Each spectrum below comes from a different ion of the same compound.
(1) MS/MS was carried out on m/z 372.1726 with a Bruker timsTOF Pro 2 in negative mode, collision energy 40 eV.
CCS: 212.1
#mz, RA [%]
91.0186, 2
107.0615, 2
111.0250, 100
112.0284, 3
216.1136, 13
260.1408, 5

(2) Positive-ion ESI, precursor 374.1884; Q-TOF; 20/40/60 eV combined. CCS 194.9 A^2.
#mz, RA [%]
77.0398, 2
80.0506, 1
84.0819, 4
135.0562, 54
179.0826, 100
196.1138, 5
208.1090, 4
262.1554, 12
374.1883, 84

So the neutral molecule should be 373.1799 from 372.1726 as [M-H]-, 373.1811 from 374.1884 as [M+H]+.
Which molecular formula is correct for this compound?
C20H24FN3O3
Peak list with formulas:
from the [M-H]- precursor, 260.1408 C14H18N3O2-, 216.1136 C12H14N3O-, 111.0250 C6H4FO-
In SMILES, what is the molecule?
CC1Cc2c(C(=O)N3CCC(Oc4ccc(F)cc4)CC3)n[nH]c2C(C)O1
